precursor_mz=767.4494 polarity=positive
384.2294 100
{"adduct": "[2M+H]+", "formula": "C22H29N3O3", "instrument": "Bruker timsTOF Pro 2", "collision_energy": "40 eV", "ccs": "286.3"}
